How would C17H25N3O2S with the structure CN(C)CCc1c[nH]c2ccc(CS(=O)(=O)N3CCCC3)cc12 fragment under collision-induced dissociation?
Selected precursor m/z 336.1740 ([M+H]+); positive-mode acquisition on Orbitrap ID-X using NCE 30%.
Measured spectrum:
- +++ (over 30%): 58.0651 [C3H8N+]
- ++ (5 to 30%): 158.0964 [C11H12N+] 201.1386 [C13H17N2+] 291.1165 [C15H19N2O2S+]
- + (up to 5%): 336.1739 [C17H26N3O2S+]
